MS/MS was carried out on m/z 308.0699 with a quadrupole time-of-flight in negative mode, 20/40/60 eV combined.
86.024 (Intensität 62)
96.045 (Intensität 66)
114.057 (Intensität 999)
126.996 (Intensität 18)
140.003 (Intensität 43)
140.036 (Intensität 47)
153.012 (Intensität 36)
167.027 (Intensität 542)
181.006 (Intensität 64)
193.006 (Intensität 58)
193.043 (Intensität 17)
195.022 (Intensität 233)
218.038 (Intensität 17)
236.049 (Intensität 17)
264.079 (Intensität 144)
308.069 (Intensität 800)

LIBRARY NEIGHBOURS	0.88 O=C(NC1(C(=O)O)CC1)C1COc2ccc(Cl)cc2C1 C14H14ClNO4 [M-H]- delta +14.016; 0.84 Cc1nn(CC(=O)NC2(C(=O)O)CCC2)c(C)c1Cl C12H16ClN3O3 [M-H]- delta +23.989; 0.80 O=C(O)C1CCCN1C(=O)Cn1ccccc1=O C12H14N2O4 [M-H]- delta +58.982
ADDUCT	[M-H]-
CANDIDATE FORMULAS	C15H16ClNO4 (+1.3 ppm), C14H16NO5P (+1.8 ppm), C16H12ClN5 (-3.1 ppm), C7H14F3N3O7 (-3.9 ppm); 57 CHNOPSFCl formulas within 10 ppm
FORMULA	C15H16ClNO4
GROUPS	carboxylic acid, amide, benzene ring, aryl chloride
SMILES	C(=O)(O)C1(NC(=O)C2COc3ccc(Cl)cc3C2)CCC1
NAME	1-(6-chloro-3,4-dihydro-2H-1-benzopyran-3-amido)cyclobutane-1-carboxylic acid
